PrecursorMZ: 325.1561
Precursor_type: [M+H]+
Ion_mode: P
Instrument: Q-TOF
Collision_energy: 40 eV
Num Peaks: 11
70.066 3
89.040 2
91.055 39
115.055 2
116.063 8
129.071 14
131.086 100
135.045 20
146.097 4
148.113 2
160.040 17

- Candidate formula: C19H20N2O3
- Enter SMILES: O=C(NCc1cccc(C(=O)O)c1)NCC1CC1c1ccccc1
